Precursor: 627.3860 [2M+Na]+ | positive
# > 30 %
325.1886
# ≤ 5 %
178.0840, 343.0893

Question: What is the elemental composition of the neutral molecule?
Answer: C18H26N2O2
Question: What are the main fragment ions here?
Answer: 325.1886 C18H26N2NaO2+
Question: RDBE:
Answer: 7
Question: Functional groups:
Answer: alcohol, urea, benzene ring
Question: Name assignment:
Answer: N-[2-(2-hydroxyethyl)cyclopentyl]-2,3,4,5-tetrahydro-1H-3-benzazepine-3-carboxamide
Question: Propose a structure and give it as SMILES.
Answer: O=C(NC1CCCC1CCO)N1CCc2ccccc2CC1
Question: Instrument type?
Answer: Bruker timsTOF Pro 2
Question: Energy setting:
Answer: 40 eV
Question: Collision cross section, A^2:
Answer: 243.4
